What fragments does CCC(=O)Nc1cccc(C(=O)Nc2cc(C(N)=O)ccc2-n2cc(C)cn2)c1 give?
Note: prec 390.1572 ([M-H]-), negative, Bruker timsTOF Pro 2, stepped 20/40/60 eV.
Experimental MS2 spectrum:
strong (>30%): 81.0436 183.0418 186.0686 [C10H8N3O-] 308.1022 [C17H14N3O3-] 390.1621 [C21H20N5O3-]
medium (5-30%): 309.1078
weak (<5%): 214.1078
